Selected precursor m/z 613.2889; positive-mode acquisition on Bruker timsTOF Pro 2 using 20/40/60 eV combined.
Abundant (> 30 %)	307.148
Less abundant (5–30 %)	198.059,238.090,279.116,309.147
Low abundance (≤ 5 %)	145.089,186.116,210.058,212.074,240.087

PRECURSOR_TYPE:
[2M+H]+
Formula:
C16H22N2O2S
Assign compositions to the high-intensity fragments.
279.116 C14H19N2O2S+; 238.090 C12H16NO2S+; 198.059 C9H12NO2S+
Proposed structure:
CCS(=O)(=O)c1ccc(N2CCC(N3CC=CC3)C2)cc1
